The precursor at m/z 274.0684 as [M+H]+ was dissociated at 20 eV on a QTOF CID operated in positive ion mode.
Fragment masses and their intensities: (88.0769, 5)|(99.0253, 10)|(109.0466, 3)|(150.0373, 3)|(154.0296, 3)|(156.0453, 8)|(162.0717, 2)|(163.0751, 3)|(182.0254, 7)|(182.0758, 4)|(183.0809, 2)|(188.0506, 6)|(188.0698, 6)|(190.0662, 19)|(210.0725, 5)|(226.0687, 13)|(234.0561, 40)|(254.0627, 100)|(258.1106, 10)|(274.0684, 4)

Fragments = 254.0627 C12H10F2NO3+, 234.0561 C12H9FNO3+, 190.0662 C11H9FNO+, 182.0254 C8H5FNO3+, 156.0453 C7H7FNO2+
Formula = C12H10F3NO3
Smiles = O=C(O)c1ccc(NC(=O)C2CC(F)(F)C2)c(F)c1
Name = 4-(3,3-difluorocyclobutaneamido)-3-fluorobenzoic acid
